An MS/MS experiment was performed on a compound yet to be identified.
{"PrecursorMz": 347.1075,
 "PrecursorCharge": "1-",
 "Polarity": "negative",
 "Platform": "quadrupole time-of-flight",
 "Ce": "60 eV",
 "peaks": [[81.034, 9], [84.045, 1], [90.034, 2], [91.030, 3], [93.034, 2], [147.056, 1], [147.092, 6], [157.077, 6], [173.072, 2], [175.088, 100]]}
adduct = [M-H]-
formula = C17H20N2O4S
smiles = O=C(CC1(C(=O)O)CCSC1)Nc1cccc(N2CCCC2=O)c1
name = 3-({[3-(2-oxopyrrolidin-1-yl)phenyl]carbamoyl}methyl)thiolane-3-carboxylic acid
